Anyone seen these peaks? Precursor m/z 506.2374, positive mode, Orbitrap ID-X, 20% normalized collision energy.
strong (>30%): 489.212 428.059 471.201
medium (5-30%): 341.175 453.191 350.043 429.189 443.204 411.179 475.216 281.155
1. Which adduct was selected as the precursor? [M+NH4]+
2. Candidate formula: C26H32O9
3. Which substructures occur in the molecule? ester; lactone; ketone; alcohol; methoxy
4. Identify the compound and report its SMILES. C1(=C)CC2(O)C3(C)CCC(=O)C(C)(C)C3=C(O)C(=O)C2(C)C2C(=O)OC(C)(C(=O)OC)C(=O)C12C
5. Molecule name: Terretonin
6. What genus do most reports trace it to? Aspergillus
